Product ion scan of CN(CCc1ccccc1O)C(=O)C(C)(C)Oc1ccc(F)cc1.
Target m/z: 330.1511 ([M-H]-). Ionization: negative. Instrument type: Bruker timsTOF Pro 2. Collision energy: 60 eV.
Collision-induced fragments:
Product m/z	Height	Ion
111.026	1000	C6H4FO-
124.058	451
95.031	431	C6H4F-
122.041	177
91.019	172	C6H3O-
119.050	169	C8H7O-
102.035	22
CCS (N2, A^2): 177.7
